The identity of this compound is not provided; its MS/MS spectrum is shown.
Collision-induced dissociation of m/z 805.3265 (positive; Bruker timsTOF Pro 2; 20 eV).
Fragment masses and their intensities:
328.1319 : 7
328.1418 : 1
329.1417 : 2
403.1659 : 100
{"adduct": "[2M+H]+", "formula": "C24H22N2O4", "groups": "carboxylic acid, amide, benzene ring", "name": "2-({4-[2-(2-phenylethyl)benzamido]phenyl}formamido)acetic acid", "smiles": "O=C(O)CNC(=O)c1ccc(NC(=O)c2ccccc2CCc2ccccc2)cc1"}
